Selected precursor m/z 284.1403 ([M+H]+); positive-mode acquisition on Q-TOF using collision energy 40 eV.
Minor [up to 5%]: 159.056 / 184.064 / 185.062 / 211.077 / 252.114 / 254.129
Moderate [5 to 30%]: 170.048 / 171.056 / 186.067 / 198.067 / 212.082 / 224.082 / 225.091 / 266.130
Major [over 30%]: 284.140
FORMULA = C16H17N3O2
SMILES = OCC1CCCN(c2ncnc3c2oc2ccccc23)C1
NAME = (1-{8-oxa-3,5-diazatricyclo[7.4.0.0,2,7]trideca-1(9),2(7),3,5,10,12-hexaen-6-yl}piperidin-3-yl)methanol
